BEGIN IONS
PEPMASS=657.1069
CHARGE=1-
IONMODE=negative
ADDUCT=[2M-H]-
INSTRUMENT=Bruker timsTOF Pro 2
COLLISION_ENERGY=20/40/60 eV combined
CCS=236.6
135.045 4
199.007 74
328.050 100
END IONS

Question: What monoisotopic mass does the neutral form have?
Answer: 329.0569
Question: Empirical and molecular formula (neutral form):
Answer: C13H15NO7S
Question: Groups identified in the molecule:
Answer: carboxylic acid; alcohol; sulfonamide; benzene ring; pyrrolidine
Question: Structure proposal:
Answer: O=C(O)C1CC(O)CN1S(=O)(=O)c1ccc2c(c1)OCCO2
Question: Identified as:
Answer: 1-(2,3-dihydro-1,4-benzodioxine-6-sulfonyl)-4-hydroxypyrrolidine-2-carboxylic acid
